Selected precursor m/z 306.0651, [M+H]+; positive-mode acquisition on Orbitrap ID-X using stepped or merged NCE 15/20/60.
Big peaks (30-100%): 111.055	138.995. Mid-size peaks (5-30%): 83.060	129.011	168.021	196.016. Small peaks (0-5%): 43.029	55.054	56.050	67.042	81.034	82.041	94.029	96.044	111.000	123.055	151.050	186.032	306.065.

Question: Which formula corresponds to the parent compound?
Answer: C14H12ClN3O3
Question: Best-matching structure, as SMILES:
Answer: O=C(CNC(=O)c1ccc(Cl)cc1)NN=Cc1ccoc1
